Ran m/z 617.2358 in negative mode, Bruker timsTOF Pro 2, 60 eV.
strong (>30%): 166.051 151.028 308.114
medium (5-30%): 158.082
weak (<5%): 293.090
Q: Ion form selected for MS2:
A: [2M-H]-
Q: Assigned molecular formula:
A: C15H19NO6
Q: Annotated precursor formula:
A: C30H37N2O12-
Q: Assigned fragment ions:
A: 308.114 C15H18NO6-; 166.051 C8H8NO3-; 158.082 C7H12NO3-; 151.028 C7H5NO3-
Q: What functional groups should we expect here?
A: carboxylic acid, amide, phenol, methoxy, benzene ring
Q: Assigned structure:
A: COc1ccc(O)c(C(=O)NCC2(C(=O)O)CCOCC2)c1
